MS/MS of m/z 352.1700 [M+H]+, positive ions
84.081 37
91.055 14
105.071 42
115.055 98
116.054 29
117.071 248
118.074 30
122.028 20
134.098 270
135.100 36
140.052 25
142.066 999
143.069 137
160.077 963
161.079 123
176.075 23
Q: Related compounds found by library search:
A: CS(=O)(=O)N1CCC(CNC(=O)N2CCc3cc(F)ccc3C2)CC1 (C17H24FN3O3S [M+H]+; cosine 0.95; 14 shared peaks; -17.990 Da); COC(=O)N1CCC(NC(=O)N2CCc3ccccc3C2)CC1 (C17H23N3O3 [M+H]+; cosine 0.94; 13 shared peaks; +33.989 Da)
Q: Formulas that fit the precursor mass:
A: C14H26FN3O4S (-0.2 ppm), C15H19F2N7O (+2.3 ppm), C17H25N3O3S (+3.0 ppm), C14H23F2N3O5 (+6.1 ppm); 48 CHNOPSFCl formulas within 10 ppm
Q: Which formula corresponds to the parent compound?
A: C17H25N3O3S
Q: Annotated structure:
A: CCS(=O)(=O)N1CCC(NC(=O)N2CCc3ccccc3C2)CC1
Q: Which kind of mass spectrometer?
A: Bruker timsTOF Pro 2
Q: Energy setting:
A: 40 eV
Q: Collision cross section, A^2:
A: 180.5
